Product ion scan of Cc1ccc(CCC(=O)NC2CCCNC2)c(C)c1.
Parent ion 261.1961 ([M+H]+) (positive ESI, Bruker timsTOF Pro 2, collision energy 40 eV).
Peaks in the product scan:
84.0811 999 C5H10N+
91.0549 60 C7H7+
117.0700 21 C9H9+
119.0864 911 C9H11+
133.1020 104 C10H13+
Ion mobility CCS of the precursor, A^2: 163.6
